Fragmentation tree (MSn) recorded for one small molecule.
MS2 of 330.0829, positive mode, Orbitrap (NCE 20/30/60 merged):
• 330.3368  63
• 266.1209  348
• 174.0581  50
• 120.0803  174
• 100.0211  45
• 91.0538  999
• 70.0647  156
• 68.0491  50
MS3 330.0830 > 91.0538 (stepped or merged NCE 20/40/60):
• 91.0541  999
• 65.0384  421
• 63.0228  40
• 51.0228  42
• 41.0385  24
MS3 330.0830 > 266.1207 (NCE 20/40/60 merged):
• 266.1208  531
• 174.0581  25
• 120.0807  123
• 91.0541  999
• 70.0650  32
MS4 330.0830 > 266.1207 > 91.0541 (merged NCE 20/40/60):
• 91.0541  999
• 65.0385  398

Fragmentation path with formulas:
C14H20NO4S2+ -(C7H13NO4S2)-> C7H7+
ADDUCT	[M+H]+
FORMULA	C14H19NO4S2
SMILES	COC(=O)CSC1CCN(S(=O)(=O)Cc2ccccc2)C1
